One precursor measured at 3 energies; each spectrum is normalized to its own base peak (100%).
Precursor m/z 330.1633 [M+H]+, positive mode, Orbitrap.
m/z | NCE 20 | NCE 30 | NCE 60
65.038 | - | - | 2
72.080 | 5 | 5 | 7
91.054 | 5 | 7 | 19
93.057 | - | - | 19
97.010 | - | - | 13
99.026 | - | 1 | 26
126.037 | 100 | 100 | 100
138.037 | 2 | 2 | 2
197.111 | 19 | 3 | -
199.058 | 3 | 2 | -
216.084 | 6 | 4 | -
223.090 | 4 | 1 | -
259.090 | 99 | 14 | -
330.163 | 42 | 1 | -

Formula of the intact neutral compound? C18H23N3OS. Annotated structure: O=C(NCc1ccccc1)NCC(c1ccsc1)N1CCCC1.
